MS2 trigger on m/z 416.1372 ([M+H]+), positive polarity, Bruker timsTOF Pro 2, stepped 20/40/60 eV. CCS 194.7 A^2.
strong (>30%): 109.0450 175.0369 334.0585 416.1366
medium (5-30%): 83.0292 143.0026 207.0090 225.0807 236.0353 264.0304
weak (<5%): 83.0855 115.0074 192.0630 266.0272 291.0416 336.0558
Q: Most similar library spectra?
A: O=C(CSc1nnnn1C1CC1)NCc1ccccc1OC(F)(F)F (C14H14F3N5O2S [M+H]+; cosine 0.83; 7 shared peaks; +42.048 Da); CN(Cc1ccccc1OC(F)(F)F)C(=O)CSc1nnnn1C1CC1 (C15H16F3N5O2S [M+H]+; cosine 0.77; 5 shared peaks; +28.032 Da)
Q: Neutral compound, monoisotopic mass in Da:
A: 415.1290
Q: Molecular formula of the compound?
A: C17H20F3N5O2S
Q: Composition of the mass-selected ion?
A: C17H21F3N5O2S+
Q: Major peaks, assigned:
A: 334.0585 C11H11F3N5O2S+; 264.0304 C10H9F3NO2S+; 236.0353 C9H9F3NOS+; 225.0807 C9H13N4OS+; 175.0369 C8H6F3O+; 143.0026 C3H3N4OS+; 115.0074 C2H3N4S+
Q: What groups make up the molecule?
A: amide; thioether; benzene ring; trifluoromethyl
Q: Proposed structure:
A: O=C(CSc1nnnn1C1CCCCC1)NCc1ccccc1OC(F)(F)F
